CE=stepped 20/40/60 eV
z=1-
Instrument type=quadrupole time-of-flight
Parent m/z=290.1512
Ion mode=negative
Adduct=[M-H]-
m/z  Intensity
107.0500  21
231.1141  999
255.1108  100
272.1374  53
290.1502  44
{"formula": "C15H21N3O3", "fragments": "272.1374 C15H18N3O2-; 255.1108 C15H15N2O2-; 231.1141 C13H15N2O2-", "neutral_losses": "H2O (water) to 272.1374", "groups": "amide, alcohol, piperidine", "smiles": "NC(=O)CC1(O)CCCN(C(=O)c2[nH]ccc2C2CC2)C1"}
